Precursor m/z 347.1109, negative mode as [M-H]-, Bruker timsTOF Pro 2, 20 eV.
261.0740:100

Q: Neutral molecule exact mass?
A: 348.1173
Q: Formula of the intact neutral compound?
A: C19H18F2O4
Q: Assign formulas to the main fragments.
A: 261.0740 C15H11F2O2-
Q: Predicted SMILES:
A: CC(C)(Oc1cc2c(cc1-c1cccc(C(F)F)c1)CCO2)C(=O)O
